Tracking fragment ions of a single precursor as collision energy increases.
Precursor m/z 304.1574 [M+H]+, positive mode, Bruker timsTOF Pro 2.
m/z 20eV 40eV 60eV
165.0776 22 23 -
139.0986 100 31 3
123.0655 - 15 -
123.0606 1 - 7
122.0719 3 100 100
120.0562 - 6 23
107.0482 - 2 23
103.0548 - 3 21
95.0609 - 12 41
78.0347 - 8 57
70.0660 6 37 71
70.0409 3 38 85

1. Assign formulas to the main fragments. 165.0776 C7H9N4O+, 123.0655 C5H7N4+, 120.0562 C6H6N3+, 103.0548 C8H7+, 95.0609 C5H7N2+, 70.0660 C4H8N+, 70.0409 C2H4N3+
2. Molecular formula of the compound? C15H18FN5O
3. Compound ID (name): (2R)-N-[2-(4-fluorophenyl)ethyl]-2-(1H-1,2,4-triazol-3-yl)pyrrolidine-1-carboxamide
4. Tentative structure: O=C(NCCc1ccc(F)cc1)N1CCCC1c1nc[nH]n1
